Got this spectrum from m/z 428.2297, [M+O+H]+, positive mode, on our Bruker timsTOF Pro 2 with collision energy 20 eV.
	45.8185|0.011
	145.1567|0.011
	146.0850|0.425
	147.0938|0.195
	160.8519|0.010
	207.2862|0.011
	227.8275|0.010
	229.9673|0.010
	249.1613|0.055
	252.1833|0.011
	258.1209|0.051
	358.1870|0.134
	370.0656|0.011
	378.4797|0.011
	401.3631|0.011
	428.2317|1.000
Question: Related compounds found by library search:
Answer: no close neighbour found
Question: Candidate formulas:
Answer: C22H29N5O3 (+1.1 ppm), C20H31F2N5S (+1.7 ppm), C16H31F2N5O5 (-4.4 ppm), C19H31ClFN7 (-9.3 ppm); 57 CHNOPSFCl formulas within 10 ppm
Question: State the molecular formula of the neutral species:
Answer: C22H29N5O3
Question: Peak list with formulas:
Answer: 358.1870 C18H24N5O3+; 249.1613 C14H21N2O2+; 147.0938 C9H11N2+; 146.0850 C9H10N2+
Question: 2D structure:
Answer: CCOC1(c2nc(C3CCCO3)no2)CCN(Cc2cn3c(C)cccc3n2)CC1
